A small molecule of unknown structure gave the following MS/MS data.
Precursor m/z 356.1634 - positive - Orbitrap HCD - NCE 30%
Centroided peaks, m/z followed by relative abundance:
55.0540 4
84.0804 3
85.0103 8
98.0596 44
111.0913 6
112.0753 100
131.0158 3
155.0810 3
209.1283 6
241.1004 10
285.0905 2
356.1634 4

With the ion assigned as [M+H]+, the free molecule has mass 356.1634 - 1.0073 = 355.1561.
Accurate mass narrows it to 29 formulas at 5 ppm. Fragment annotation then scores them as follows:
C11H26ClN7O2S +1.1 ppm, 99%
C16H25N3O4S -1.3 ppm, 99%
C10H26N7O3PS +1.6 ppm, 99%
Parsimony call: C16H25N3O4S (-1.3 ppm, RDBE 6) beats C11H26ClN7O2S, which covers the fragments equally but needs more heteroatom kinds.
The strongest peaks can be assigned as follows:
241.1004 C11H17N2O2S+, loss of C5H9NO2
112.0753 C6H10NO+, loss of C10H16N2O3S
111.0913 C6H11N2+, loss of C10H15NO4S
98.0596 C5H8NO+, loss of C11H18N2O3S
85.0103 C4H5S+, loss of C12H21N3O4
Substructure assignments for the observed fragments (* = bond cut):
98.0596 *C(=O)N1CCCC1
85.0103 *C1CSC(*)C1
Structure: C1C(NC(=O)C2CCN(C(=O)N3CCCC3)CC2)CSC1C(=O)O (C16H25N3O4S).
